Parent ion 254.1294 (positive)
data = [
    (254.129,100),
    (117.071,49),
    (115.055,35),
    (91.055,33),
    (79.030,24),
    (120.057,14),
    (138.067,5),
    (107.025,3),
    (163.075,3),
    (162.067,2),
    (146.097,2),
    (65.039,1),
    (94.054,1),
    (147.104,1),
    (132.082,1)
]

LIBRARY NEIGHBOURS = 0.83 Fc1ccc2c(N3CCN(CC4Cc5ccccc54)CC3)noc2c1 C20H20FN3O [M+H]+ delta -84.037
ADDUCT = [M+H-CH3OH]+
CANDIDATE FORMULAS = C13H20FN3O3 (-1.9 ppm), C16H19N3O2 (+2.1 ppm), C13H23ClF3N (+4.3 ppm), C9H16FN9O (+7.6 ppm); 21 CHNOPSFCl formulas within 10 ppm
FORMULA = C16H19N3O2
FRAGMENTS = 120.057 C6H6N3+, 117.071 C9H9+, 115.055 C9H7+, 91.055 C7H7+, 79.030 C4H3N2+
DIAGNOSTIC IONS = 91.055 = benzyl/tropylium
SMILES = COCC(Cc1ccccc1)N(C)C(=O)c1cnccn1
INSTRUMENT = Bruker timsTOF Pro 2
COLLISION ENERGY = stepped 20/40/60 eV
CCS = 153.4
